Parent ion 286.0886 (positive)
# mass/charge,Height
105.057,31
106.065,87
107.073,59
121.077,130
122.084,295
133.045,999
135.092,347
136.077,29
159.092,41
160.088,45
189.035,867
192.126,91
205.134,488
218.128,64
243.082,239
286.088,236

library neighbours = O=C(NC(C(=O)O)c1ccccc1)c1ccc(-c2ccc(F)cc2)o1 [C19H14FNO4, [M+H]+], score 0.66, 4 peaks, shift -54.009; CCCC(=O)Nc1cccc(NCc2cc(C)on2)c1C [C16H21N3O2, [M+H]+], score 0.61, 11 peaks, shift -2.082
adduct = [M+H-H2O]+
neutral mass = 303.0907
candidate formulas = C16H14FNO4 (+4.0 ppm), C14H16F3NOS (+4.7 ppm), C11H20F3NOS2 (-6.4 ppm), C16H15ClFN3 (-6.5 ppm); 47 CHNOPSFCl formulas within 10 ppm
formula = C16H14FNO4
fragments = 243.082 C15H12FO2+, 189.035 C11H6FO2+, 133.045 C9H6F+
neutral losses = CHNO (isocyanic acid) to 243.082
smiles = O=C(NCC1(C(=O)O)CC1)c1ccc(-c2ccc(F)cc2)o1
instrument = Bruker timsTOF Pro 2
collision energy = 20/40/60 eV combined
ccs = 165.8
